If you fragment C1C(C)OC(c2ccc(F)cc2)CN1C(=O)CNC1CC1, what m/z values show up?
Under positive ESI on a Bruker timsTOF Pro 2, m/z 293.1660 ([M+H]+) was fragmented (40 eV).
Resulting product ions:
```
> 70.0658 [100] [C4H8N+]
> 103.0547 [32] [C8H7+]
> 109.0452 [35] [C7H6F+]
> 122.0525 [6] [C8H7F+]
> 123.0609 [58] [C8H8F+]
> 133.0454 [6] [C9H6F+]
> 135.0481 [4] [C8H6FN+]
> 135.0614 [9] [C9H8F+]
> 136.0563 [40] [C8H7FN+]
> 138.0713 [6] [C8H9FN+]
> 146.0529 [31] [C10H7F+]
> 148.0563 [20] [C9H7FN+]
> 149.0638 [10] [C9H8FN+]
> 149.0767 [6] [C10H10F+]
> 150.0716 [9] [C9H9FN+]
> 161.0765 [9] [C11H10F+]
> 162.0733 [6] [C10H9FN+]
> 176.0875 [7] [C11H11FN+]
> 178.1030 [88] [C11H13FN+]
> 196.1141 [12] [C11H15FNO+]
```
